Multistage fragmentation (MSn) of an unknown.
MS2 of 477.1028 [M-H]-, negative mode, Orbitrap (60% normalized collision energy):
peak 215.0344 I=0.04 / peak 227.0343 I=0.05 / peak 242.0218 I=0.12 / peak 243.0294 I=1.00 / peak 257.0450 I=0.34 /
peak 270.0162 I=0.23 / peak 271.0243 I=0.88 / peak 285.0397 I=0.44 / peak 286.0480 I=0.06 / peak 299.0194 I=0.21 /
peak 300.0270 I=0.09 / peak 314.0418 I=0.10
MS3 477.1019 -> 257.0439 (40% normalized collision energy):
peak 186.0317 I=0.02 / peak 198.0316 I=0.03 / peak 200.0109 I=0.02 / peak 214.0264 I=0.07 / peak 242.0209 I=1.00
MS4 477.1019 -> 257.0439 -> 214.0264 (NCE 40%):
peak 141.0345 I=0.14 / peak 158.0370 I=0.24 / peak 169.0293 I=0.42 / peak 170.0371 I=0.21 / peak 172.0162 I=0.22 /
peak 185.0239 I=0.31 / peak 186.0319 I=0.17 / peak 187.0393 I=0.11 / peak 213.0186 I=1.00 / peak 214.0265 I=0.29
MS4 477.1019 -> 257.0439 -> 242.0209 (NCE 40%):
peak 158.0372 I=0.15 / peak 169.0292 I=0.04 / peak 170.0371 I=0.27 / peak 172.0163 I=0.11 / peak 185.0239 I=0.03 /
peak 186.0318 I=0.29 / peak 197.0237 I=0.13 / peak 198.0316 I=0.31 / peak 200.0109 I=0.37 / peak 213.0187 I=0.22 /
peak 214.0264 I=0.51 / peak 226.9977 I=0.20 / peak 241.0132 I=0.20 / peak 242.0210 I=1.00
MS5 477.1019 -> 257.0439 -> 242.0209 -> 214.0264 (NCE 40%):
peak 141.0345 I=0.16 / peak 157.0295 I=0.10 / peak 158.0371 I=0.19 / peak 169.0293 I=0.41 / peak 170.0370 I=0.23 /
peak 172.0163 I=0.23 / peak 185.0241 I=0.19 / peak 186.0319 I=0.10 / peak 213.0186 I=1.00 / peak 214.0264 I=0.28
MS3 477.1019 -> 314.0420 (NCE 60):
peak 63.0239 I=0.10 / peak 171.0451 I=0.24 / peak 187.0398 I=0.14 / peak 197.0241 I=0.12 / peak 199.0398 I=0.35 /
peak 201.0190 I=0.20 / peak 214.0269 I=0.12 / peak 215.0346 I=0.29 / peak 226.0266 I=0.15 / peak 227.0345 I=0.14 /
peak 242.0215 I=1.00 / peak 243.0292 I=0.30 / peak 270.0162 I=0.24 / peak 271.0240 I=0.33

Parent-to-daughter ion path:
C22H21O12- -(C8H12O7)-> C14H9O5- -(C2H3O)-> C12H6O4-
C22H21O12- -(C8H12O7)-> C14H9O5- -(CH3)-> C13H6O5- -(CO)-> C12H6O4-
C22H21O12- -(C6H11O5)-> C16H10O7-
{"formula": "C22H22O12", "class": "Flavonoids / Flavonoid glycosides", "np_class": "Shikimates and Phenylpropanoids; Flavonoids", "smiles": "COc1cc(-c2oc3cc(O)cc(O)c3c(=O)c2OC2OC(CO)C(O)C(O)C2O)ccc1O", "name": "isorhamnetin-3-O-glucoside", "reported_from": "Ginkgo biloba, Brassica rapa, Anthyllis onobrychoides, Warburgia stuhlmannii and others"}
